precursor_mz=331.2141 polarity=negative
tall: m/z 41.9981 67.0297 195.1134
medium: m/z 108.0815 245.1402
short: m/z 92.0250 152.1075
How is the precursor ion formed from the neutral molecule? [M-H]-
Q: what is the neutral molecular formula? C18H28N4O2
Which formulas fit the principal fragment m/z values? 245.1402 C13H17N4O-; 195.1134 C10H15N2O2-; 108.0815 C7H10N-; 67.0297 C3H3N2-; 41.9981 CNO-
How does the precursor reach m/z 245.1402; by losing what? C5H10O
rdbe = 7
What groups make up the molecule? amide, pyrazole
Structure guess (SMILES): CC1(C)CCC(NC(=O)c2ccnn2C2CCCC2)(C(N)=O)CC1
Instrument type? Orbitrap ID-X
CE: NCE 60%
